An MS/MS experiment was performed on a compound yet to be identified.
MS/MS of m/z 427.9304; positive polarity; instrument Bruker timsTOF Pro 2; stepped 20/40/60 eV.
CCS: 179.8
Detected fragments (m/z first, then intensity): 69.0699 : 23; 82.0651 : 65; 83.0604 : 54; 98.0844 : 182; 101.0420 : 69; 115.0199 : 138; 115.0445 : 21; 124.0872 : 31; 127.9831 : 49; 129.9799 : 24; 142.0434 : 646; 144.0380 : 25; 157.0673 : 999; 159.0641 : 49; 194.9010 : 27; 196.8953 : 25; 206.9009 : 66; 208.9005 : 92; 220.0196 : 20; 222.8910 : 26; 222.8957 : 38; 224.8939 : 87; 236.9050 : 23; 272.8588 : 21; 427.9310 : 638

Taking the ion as [M+H]+, the neutral mass is 427.9304 - 1.0073 = 426.9231 Da.
Allowing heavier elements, C12H12BrClFN3O2S2 fits at +1.0 ppm (RDBE 7).
Major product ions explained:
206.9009 C6H2BrClF+, loss of C6H11N3O2S2
142.0434 C5H8N3S+, loss of C7H5BrClFO2S
Substructures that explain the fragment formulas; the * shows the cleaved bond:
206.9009 *c1c(Cl)cc(F)cc1Br
Output: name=2-bromo-N-(5-tert-butyl-1,3,4-thiadiazol-2-yl)-6-chloro-4-fluorobenzene-1-sulfonamide; formula=C12H12BrClFN3O2S2; smiles=CC(C)(C)c1nnc(NS(=O)(=O)c2c(Cl)cc(F)cc2Br)s1
